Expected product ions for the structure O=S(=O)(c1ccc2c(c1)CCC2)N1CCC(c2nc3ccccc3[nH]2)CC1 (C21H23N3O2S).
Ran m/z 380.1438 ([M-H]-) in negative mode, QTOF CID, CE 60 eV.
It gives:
| m/z | rel. int. | ion |
|---|---|---|
| 196.044 | 100 | C9H10NO2S- |
| 132.082 | 72 |  |
| 200.120 | 32 | C12H14N3- |
| 171.094 | 30 | C11H11N2- |
| 143.062 | 24 | C9H7N2- |
| 130.067 | 18 | C9H8N- |
| 156.070 | 16 | C10H8N2- |
| 181.033 | 15 | C9H9O2S- |
